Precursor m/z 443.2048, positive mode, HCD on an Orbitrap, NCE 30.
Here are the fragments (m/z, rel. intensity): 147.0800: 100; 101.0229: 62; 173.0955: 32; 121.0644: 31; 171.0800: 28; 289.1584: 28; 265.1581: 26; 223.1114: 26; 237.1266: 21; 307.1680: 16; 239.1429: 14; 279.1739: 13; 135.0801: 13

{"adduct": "[M+H-H2O]+", "formula": "C25H32O8", "smiles": "C1CC2C3CCC4=CC(=O)C=CC4(C)C3C(O)CC2(C)C1(O)C(=O)COC(=O)CCC(=O)O", "name": "Prednisolone hemisuccinate"}
